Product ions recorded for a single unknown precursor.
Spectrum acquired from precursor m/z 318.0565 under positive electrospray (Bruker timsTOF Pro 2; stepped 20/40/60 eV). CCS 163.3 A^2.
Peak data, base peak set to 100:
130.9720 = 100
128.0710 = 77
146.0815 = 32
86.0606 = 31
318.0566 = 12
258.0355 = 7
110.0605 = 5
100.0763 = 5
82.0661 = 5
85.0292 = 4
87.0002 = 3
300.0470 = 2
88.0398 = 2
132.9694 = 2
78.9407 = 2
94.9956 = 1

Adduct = [M+H]+
Formula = C13H16ClNO4S
Smiles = O=C(O)CC1CN(C(=O)CCc2ccc(Cl)s2)CCO1
Name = 2-{4-[3-(5-chlorothiophen-2-yl)propanoyl]morpholin-2-yl}acetic acid
